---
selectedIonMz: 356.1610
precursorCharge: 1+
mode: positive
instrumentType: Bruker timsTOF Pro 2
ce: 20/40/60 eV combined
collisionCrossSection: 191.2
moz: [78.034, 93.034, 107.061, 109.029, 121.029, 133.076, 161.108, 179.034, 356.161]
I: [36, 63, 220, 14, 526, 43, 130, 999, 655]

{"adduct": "[M+H]+", "formula": "C19H21N3O4", "smiles": "O=C(O)COc1ccc(C(=O)NC2CCN(c3ccccn3)CC2)cc1"}
